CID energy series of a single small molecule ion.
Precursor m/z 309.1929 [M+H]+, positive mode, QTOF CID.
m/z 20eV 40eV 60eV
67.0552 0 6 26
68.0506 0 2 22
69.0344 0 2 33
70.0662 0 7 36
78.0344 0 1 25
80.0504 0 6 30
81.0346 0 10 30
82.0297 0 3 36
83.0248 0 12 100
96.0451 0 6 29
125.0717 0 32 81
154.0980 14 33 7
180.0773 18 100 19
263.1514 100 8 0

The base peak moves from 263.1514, C13H19N4O2+, at the lowest energy to 83.0248, C3H3N2O+, at the highest.
- So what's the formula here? C15H24N4O3
- Structure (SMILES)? CCOC1CCCC1NC(=O)N1CCC(c2nc(C)no2)C1
